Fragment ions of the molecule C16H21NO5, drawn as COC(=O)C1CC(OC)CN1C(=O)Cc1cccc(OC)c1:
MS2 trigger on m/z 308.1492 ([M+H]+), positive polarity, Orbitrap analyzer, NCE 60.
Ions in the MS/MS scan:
68.049 (100);
91.054 (16);
95.049 (2);
100.075 (74);
114.091 (2);
121.064 (76);
128.070 (3);
160.075 (3);
160.096 (4);
171.081 (2)
